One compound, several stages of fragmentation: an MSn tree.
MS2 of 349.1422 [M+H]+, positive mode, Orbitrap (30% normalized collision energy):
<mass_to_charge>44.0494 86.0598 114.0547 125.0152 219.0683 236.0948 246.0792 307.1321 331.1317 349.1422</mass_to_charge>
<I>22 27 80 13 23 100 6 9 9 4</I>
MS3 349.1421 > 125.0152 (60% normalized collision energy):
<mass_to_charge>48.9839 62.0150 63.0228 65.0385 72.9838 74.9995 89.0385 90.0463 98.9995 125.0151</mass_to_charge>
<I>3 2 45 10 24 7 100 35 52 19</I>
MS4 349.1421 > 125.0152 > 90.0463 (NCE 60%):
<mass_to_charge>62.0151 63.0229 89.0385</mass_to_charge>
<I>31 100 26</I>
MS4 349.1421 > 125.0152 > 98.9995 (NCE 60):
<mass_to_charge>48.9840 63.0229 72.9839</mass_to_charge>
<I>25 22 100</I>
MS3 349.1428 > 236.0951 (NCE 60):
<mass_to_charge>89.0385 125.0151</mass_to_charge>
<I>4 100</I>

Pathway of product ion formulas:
C17H22ClN4O2+ -(C10H16N4O2)-> C7H6Cl+ -(Cl)-> C7H6+
C17H22ClN4O2+ -(C10H16N4O2)-> C7H6Cl+ -(C2H2)-> C5H4Cl+
C17H22ClN4O2+ -(C5H7NO2)-> C12H15ClN3+
formula: C17H21ClN4O2
smiles: CC(=O)N(C)CC(=O)NCCc1cn(Cc2ccc(Cl)cc2)cn1
